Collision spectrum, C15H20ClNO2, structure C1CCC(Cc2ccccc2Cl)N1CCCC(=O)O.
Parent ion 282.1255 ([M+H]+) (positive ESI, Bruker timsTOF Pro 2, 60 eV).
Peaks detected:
	(69.0340,2) C4H5O+
	(70.0660,8) C4H8N+
	(86.0608,3) C4H8NO+
	(87.0447,4) C4H7O2+
	(89.0391,19) C7H5+
	(90.0466,6) C7H6+
	(98.0605,3) C5H8NO+
	(99.0003,10)
	(115.0545,19) C9H7+
	(116.0620,17) C9H8+
	(125.0156,100) C7H6Cl+
	(127.0542,2) C10H7+
	(128.0624,10) C10H8+
	(129.0701,16) C10H9+
CCS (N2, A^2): 159.9
